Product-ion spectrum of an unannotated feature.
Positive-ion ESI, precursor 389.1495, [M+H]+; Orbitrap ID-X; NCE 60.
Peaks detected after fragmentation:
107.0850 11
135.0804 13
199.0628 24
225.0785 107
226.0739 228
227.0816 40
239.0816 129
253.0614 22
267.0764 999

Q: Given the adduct [M+H]+, what is the neutral mass? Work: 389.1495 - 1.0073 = 388.1422 Da.
Q: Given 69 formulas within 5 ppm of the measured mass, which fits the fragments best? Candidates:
C23H20N2O4 -0.2 ppm, 99%
C18H21ClN6O2 +2.0 ppm, 99%
C17H21N6O3P +2.4 ppm, 99%
Coverage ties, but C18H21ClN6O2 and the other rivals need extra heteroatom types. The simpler C23H20N2O4 is right (-0.2 ppm; RDBE 15).
Here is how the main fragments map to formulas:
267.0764 C15H11N2O3+, loss of C8H10O
239.0816 C14H11N2O2+, loss of C9H10O2
227.0816 C13H11N2O2+, loss of C10H10O2
226.0739 C13H10N2O2+, loss of C10H11O2
225.0785 C14H11NO2+, loss of C9H10NO2
Candidate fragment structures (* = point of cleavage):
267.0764 *CC(=O)Nc1ccc(-c2nc3ccccc3o2)c(O)c1
239.0816 *C(=O)Nc1ccc(-c2nc3ccccc3o2)c(*)c1
227.0816 *Nc1ccc(-c2nc3ccccc3o2)c(O)c1
226.0739 *Nc1ccc(-c2nc3ccccc3o2)c(O)c1
So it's CCc1ccc(OCC(=O)Nc2ccc(-c3nc4ccccc4o3)c(O)c2)cc1, which fits C23H20N2O4.
